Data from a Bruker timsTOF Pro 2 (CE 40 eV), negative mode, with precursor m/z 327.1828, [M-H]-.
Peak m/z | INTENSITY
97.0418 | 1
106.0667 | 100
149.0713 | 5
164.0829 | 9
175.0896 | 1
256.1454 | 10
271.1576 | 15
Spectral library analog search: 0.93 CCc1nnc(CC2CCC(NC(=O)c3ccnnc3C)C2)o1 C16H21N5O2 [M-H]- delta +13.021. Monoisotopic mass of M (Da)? 328.1899. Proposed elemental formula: C18H24N4O2. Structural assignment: CCc1nnc(CC2CCC(NC(=O)c3c(C)cncc3C)C2)o1.
